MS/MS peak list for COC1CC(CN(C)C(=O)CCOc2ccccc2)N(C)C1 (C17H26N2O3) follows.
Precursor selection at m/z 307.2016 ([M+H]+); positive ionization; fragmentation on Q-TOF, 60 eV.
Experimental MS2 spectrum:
dominant: m/z 77.039	80.050	81.057	82.065	94.065	96.081	128.107
intermediate: m/z 67.042	68.050	70.065	79.055	84.081	85.065	100.076	107.050
minor: m/z 67.055
CCS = 170.8
